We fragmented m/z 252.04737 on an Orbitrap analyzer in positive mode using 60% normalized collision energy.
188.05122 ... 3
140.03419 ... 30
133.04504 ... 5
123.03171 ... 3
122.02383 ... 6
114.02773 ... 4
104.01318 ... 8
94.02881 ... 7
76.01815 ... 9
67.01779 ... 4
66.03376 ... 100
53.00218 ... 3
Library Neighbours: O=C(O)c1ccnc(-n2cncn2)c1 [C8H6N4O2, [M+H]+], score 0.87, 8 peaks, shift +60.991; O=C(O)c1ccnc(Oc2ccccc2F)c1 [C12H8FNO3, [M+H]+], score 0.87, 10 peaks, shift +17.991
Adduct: [M+H]+
Candidate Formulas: C15H9NOS (-1.6 ppm), C9H8F3NO4 (-1.8 ppm), C12H7F2NO3 (+2.8 ppm), C10H9F4NS (+3.6 ppm); 11 CHNOPSFCl formulas within 5 ppm
Formula: C12H7F2NO3
Groups: carboxylic acid; benzene ring; pyridine; aryl fluoride
Smiles: O(c1cc(C(=O)O)ccn1)c1ccc(F)cc1F
